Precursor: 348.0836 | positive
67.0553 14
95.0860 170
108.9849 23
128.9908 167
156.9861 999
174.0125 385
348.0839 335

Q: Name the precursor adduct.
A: [M+H]+
Q: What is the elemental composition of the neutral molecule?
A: C15H19ClFNO3S
Q: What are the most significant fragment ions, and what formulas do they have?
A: 174.0125 C7H6ClFNO+; 156.9861 C7H3ClFO+; 128.9908 C6H3ClF+; 95.0860 C7H11+
Q: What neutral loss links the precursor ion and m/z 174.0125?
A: C8H14O2S
Q: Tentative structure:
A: CS(=O)(=O)CC1CCC(NC(=O)c2ccc(F)cc2Cl)CC1
Q: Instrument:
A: Bruker timsTOF Pro 2
Q: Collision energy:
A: 20/40/60 eV combined
Q: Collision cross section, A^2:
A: 172.8
